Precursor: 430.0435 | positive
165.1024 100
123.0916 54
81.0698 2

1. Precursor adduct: [M+H]+
2. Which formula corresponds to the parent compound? C16H20BrN3O4S
3. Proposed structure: COc1ccc(S(=O)(=O)NC2(c3noc(C)n3)CCCCC2)cc1Br
4. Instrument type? Orbitrap ID-X
5. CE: NCE 20%
